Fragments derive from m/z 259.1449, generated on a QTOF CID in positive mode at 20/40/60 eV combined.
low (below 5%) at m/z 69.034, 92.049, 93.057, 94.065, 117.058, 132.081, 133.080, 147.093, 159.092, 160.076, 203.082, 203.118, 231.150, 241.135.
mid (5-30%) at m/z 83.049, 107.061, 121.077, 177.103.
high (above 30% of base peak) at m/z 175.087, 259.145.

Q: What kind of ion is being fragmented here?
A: [M+H]+
Q: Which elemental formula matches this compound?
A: C15H18N2O2
Q: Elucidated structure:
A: C1CC(=O)N(c2ccc(NC(=O)C3CC3C)cc2)C1
